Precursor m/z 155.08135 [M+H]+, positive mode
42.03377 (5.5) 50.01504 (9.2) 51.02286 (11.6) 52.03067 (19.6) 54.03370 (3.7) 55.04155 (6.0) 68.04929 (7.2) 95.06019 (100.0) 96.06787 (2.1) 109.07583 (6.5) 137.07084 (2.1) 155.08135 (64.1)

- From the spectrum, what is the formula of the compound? C7H10N2O2
- Annotated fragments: 109.07583 C6H9N2+; 95.06019 C5H7N2+
- What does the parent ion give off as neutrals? CH2O2 (formic acid (or H2O + CO)) to 109.07583, C2H4O2 (acetic acid) to 95.06019
- Please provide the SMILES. Cn1nccc1CCC(=O)O
- Instrument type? Orbitrap ID-X, MSn scans merged into one pseudo-MS2
- Energy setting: stepped or merged NCE 20/30/40/60
